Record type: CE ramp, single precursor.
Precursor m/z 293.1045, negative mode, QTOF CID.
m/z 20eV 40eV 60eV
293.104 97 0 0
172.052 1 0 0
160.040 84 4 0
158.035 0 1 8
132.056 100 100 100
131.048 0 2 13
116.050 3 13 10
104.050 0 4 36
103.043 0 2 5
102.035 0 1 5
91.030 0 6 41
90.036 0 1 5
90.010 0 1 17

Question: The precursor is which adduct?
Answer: [M-H]-
Question: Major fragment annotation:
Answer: 160.040 C9H6NO2-; 132.056 C7H6N3-; 116.050 C8H6N-; 104.050 C7H6N-
Question: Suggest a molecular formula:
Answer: C16H14N4O2
Question: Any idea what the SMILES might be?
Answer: C(=O)(CNC(=O)c1ccccc1)Nc1cccc2[nH]ncc12
